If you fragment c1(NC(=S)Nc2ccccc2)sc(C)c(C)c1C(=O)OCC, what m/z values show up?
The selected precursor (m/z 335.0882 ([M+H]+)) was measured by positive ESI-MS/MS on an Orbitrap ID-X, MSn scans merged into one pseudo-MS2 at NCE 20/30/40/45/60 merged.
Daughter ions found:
58.995   14.5 / 59.990   5.9 (CH2NS+) / 65.038   36.2 / 66.046   6.4 / 92.049   13.5 (C6H6N+) / 93.057   15.8 (C6H7N+) / 99.026   21.8 / 110.018   16.6 (C6H6S+) / 126.037   34.6 (C6H8NS+) / 154.032   100.0 (C7H8NOS+) / 167.993   7.4 (C7H6NS2+) / 195.988   50.3 (C8H6NOS2+) / 261.048   7.0 / 279.059   15.0 / 289.046   9.8 (C14H13N2OS2+)
